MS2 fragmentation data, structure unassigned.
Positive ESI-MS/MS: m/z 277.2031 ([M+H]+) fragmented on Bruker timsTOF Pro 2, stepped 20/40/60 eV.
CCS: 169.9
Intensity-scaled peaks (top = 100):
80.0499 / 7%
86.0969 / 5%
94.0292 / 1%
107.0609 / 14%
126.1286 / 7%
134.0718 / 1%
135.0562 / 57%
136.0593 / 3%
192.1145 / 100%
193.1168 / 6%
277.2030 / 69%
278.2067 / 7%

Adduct [M+H]+ -> M = 277.2031 - 1.0073 = 276.1958 Da
We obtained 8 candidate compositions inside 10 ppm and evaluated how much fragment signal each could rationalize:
C12H25FN4O2 -1.2 ppm, 6%
C15H24N4O +2.9 ppm, 92%
C13H29N2O2P -3.0 ppm, 6%
C14H29ClN2O -3.7 ppm, 6%
C8H21FN10 +8.5 ppm, 9%
C8H21FN10 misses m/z 192.1145; C15H24N4O gets it as C10H14N3O+.
Result: C15H24N4O explains the most MS/MS signal at +2.9 ppm, RDBE 6.
Fragment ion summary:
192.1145 C10H14N3O+, loss of piperidine (C5H11N)
135.0562 C7H7N2O+, loss of C8H18N2
126.1286 C8H16N+, loss of C7H9N3O
107.0609 C6H7N2+, loss of C9H18N2O
80.0499 C5H6N+, loss of C10H19N3O
Observed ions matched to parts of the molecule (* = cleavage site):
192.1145 *CC(C)NC(=O)c1cnc(C)nc1C
135.0562 *C(=O)c1cnc(C)nc1C
126.1286 *C(C)CN1CCCCC1
107.0609 *c1cnc(C)nc1C
The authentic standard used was 2,4-dimethyl-N-[1-(piperidin-1-yl)propan-2-yl]pyrimidine-5-carboxamide, C15H24N4O, SMILES Cc1ncc(C(=O)NC(C)CN2CCCCC2)c(C)n1.
